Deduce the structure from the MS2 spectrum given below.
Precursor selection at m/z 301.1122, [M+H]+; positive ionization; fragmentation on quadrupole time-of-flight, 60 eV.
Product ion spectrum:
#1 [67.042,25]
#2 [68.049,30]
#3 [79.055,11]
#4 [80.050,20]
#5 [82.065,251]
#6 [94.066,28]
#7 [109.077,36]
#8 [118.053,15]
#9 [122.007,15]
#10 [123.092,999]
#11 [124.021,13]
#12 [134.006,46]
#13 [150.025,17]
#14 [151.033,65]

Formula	C15H16N4OS
Smiles	Cc1nn(C)c(C)c1CC(=O)Nc1ccc2nscc2c1
